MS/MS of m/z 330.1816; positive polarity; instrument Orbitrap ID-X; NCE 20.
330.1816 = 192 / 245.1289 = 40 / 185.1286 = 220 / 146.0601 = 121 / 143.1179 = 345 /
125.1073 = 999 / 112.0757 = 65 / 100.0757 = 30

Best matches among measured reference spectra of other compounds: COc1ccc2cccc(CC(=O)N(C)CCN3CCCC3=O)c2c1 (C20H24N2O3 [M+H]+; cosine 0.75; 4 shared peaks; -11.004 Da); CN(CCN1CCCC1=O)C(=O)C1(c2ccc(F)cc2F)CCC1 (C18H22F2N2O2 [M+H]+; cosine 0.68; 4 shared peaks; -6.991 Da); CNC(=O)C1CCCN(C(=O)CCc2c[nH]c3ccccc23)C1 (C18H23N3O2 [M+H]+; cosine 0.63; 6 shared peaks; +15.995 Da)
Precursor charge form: [M+H]+
Monoisotopic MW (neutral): 329.1739
Which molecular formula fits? C18H23N3O3
Inferred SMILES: CN(CCN1CCCC1=O)C(=O)CC1CC(=O)Nc2ccccc21
